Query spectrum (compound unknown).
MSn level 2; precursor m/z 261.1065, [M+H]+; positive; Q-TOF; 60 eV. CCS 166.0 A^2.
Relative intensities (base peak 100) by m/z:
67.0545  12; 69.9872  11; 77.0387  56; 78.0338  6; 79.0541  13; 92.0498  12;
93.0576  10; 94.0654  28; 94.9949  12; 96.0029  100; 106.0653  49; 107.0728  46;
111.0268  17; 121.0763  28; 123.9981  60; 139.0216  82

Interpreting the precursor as [M+H]+ gives M = 261.1065 - 1.0073, i.e. 260.0992 Da.
We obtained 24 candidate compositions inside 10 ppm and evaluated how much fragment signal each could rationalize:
C11H17FN2O2S -1.0 ppm, 100%
C14H16N2OS +3.4 ppm, 100%
C11H20N2OS2 -9.5 ppm, 100%
Tie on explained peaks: C14H16N2OS vs C11H20N2OS2. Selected C14H16N2OS at +3.4 ppm, RDBE 8.
Can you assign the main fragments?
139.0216 C7H7OS+, loss of C7H10N2
123.9981 C6H4OS+, loss of C8H13N2
121.0763 C7H9N2+, loss of C7H8OS
111.0268 C6H7S+, loss of C8H10N2O
107.0728 C7H9N+, loss of C7H8NOS
106.0653 C7H8N+, loss of C7H9NOS
96.0029 C5H4S+, loss of C9H13N2O
94.0654 C6H8N+, loss of C8H9NOS
77.0387 C6H5+, loss of C8H12N2OS
Pretty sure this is CCc1ccc(C(=O)NCc2ccc(C)nc2)s1 - formula checks out as C14H16N2OS.
